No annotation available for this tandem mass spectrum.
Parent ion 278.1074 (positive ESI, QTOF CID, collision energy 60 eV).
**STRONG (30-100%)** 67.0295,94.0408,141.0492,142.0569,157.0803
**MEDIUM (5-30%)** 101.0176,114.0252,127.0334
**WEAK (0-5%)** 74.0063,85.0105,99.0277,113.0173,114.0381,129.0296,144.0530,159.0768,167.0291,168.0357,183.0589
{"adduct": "[M+H]+", "formula": "C12H15N5OS", "smiles": "CC(C)(C)c1csc(NC(=O)c2nccnc2N)n1"}
